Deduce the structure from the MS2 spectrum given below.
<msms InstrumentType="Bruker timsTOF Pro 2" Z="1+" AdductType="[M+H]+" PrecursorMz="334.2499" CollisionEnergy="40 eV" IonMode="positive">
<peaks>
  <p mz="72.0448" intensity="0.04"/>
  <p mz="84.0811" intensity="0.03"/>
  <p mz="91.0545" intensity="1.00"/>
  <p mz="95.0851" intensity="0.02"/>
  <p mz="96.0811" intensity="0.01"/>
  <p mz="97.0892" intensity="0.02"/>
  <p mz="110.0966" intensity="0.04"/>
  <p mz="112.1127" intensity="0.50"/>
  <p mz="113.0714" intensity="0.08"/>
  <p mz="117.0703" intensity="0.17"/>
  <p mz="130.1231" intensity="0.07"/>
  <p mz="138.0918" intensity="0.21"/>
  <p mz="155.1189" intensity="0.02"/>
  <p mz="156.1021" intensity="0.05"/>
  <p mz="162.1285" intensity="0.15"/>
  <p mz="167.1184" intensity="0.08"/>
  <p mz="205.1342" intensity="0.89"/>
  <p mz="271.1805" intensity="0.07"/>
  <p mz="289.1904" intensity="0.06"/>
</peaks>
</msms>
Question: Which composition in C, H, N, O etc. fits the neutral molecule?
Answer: C19H31N3O2
Question: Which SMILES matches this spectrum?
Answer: CN(C)C(CNC(=O)N1CCCC1C(C)(C)O)Cc1ccccc1
Question: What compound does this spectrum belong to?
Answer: N-[2-(dimethylamino)-3-phenylpropyl]-2-(2-hydroxypropan-2-yl)pyrrolidine-1-carboxamide
